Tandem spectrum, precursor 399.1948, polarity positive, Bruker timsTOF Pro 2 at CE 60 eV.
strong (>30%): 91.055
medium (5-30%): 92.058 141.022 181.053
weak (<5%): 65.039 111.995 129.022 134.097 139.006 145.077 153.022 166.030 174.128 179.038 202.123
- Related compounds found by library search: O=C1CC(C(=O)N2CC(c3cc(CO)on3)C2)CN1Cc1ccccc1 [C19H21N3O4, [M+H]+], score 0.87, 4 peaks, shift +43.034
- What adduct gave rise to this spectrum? [M+H]+
- Which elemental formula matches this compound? C22H27ClN4O
- What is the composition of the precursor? C22H28ClN4O+
- Signature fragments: 91.055 = benzyl/tropylium
- Which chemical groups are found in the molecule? amide, tertiary amine, benzene ring, pyridine, piperidine, pyrrolidine, aryl chloride
- Proposed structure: O=C(NC1CCN(c2ncccc2Cl)C1)C1CCCN(Cc2ccccc2)C1
